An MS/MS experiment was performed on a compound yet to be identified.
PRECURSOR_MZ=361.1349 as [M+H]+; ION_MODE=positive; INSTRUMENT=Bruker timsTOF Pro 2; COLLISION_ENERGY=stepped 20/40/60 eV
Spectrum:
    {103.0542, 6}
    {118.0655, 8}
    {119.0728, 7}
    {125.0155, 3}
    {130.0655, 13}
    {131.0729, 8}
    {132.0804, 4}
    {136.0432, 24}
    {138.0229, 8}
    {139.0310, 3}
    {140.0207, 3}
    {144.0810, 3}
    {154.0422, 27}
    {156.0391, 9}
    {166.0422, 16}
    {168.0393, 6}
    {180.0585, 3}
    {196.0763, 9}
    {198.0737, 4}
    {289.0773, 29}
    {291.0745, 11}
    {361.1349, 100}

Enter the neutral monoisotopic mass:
360.1274
Identify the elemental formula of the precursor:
C16H26ClN2O3S+
Interpreted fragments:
289.0773 C12H18ClN2O2S+; 166.0422 C9H9ClN+; 154.0422 C8H9ClN+; 136.0432 C4H10NO2S+; 131.0729 C9H9N+; 130.0655 C9H8N+; 119.0728 C8H9N+; 118.0655 C8H8N+
Assignment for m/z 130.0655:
C9H8N+
Loss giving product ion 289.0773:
C4H8O
Indicative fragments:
125.0155 = chlorobenzyl
Candidate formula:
C16H25ClN2O3S
double_bond_equivalents:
5
Which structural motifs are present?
tertiary amine; sulfonamide; benzene ring; morpholine; aryl chloride
Putative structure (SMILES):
CCS(=O)(=O)NCCN1CC(c2ccccc2Cl)OCC1(C)C
Identified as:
N-{2-[2-(2-chlorophenyl)-5,5-dimethylmorpholin-4-yl]ethyl}ethane-1-sulfonamide
